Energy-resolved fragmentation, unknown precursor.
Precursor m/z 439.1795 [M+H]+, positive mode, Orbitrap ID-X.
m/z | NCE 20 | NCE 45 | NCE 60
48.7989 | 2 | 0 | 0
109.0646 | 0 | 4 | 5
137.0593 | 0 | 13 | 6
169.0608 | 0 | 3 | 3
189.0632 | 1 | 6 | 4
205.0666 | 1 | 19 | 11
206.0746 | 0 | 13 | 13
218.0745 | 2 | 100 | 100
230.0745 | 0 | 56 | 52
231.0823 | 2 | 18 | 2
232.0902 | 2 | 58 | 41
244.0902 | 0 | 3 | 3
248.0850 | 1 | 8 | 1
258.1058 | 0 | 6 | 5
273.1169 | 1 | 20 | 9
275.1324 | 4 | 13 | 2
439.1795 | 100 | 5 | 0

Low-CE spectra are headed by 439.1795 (C23H27N4O3S+); high-CE spectra are headed by 218.0745 (C11H12N3S+).
fragments: 275.1324 C14H19N4S+, 273.1169 C14H17N4S+, 232.0902 C12H14N3S+, 230.0745 C12H12N3S+, 218.0745 C11H12N3S+, 206.0746 C10H12N3S+, 205.0666 C10H11N3S+, 137.0593 C8H9O2+
formula: C23H26N4O3S
smiles: COc1ccc(OCC(=O)N2CCN(c3ccc(-c4nc(C)c(C)s4)cn3)CC2)cc1
name: 1-{4-[5-(4,5-DIMETHYL-1,3-THIAZOL-2-YL)PYRIDIN-2-YL]PIPERAZIN-1-YL}-2-(4-METHOXYPHENOXY)ETHAN-1-ONE
